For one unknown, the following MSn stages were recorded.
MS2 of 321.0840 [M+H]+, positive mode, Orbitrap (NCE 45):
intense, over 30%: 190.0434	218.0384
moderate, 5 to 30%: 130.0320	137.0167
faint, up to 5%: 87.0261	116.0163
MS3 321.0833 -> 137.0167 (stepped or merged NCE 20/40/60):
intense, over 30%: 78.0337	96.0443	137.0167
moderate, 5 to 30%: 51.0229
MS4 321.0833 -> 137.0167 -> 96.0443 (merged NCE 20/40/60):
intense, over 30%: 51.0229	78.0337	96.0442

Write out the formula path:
C14H17N4OS2+ -(C8H12N2OS)-> C6H5N2S+
formula: C14H16N4OS2
name: N-[4-METHYL-5-(THIOMORPHOLINE-4-CARBONYL)-1,3-THIAZOL-2-YL]PYRIDIN-2-AMINE
smiles: Cc1nc(Nc2ccccn2)sc1C(=O)N1CCSCC1
